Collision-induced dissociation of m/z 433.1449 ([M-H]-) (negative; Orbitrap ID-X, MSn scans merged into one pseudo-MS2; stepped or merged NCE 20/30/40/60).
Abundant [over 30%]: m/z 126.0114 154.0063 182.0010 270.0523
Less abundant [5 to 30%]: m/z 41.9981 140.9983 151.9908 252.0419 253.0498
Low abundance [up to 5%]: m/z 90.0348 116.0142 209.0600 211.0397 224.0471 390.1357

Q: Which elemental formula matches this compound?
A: C21H24ClFN4O3
Q: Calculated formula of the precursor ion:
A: C21H23ClFN4O3-
Q: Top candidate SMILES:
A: C(N)(=O)Nc1cc(Cl)ccc1OCC(=O)N1CCN(Cc2ccc(F)cc2)CC1C
